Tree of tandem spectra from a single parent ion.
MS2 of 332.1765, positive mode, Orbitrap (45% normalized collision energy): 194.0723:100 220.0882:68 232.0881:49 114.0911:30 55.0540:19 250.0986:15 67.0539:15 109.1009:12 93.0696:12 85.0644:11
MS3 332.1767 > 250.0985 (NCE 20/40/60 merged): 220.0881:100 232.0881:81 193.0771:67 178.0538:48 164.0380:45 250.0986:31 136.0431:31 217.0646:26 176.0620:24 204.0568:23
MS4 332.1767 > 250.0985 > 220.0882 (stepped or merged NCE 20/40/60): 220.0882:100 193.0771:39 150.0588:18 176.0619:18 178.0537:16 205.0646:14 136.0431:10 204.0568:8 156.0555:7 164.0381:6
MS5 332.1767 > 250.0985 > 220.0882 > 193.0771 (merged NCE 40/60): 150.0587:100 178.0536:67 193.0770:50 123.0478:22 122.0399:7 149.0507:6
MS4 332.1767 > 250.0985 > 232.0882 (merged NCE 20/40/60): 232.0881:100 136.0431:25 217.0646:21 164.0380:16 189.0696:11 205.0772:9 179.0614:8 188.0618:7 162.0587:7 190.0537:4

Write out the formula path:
C18H23FN3O2+ -(C6H10)-> C12H13FN3O2+ -(CH2O)-> C11H11FN3O+ -(CHN)-> C10H10FN2O+
C18H23FN3O2+ -(C6H10)-> C12H13FN3O2+ -(H2O)-> C12H11FN3O+
adduct	[M+H]+
formula	C18H22FN3O2
smiles	c1cc2c(NC3CCOC4(CCCC4)C3)ncnc2c(F)c1OC
name	8-fluoro-7-methoxy-N-{6-oxaspiro[4.5]decan-9-yl}quinazolin-4-amine
